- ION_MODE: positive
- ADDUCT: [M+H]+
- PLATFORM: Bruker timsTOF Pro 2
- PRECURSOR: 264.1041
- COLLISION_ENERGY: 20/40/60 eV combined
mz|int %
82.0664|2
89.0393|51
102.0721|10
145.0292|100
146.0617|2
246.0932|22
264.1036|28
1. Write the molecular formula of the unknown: C14H14FNO3
2. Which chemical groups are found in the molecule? amide; alcohol; benzene ring; pyrrolidine; furan
3. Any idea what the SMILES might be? O=C(c1cc2ccccc2o1)N1CC(F)CC1CO
